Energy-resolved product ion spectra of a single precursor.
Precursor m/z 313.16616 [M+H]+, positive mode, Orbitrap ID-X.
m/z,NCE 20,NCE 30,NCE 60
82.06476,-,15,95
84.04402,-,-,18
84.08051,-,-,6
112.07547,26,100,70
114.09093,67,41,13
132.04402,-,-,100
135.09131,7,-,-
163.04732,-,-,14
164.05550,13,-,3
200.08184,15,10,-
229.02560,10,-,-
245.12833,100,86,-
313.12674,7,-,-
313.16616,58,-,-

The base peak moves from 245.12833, C14H17N2O2+, at the lowest energy to 132.04402, C8H6NO+, at the highest.
Q: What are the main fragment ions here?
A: 245.12833 C14H17N2O2+, 200.08184 C11H10N3O+, 132.04402 C8H6NO+, 114.09093 C6H12NO+, 112.07547 C6H10NO+, 84.04402 C4H6NO+, 82.06476 C5H8N+
Q: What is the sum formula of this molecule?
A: C17H20N4O2
Q: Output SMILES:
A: O=C(Nc1cccc(Cn2cccn2)c1)N1C2CCC1COC2
